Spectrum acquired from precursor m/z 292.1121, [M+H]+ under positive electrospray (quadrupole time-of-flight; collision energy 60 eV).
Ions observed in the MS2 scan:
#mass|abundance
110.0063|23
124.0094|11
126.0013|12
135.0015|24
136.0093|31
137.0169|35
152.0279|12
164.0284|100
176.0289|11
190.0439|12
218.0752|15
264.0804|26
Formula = C14H17N3O2S
Smiles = CCOC(=O)C1CCCN(c2ncnc3sccc23)C1
Name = ethyl 1-{thieno[2,3-d]pyrimidin-4-yl}piperidine-3-carboxylate
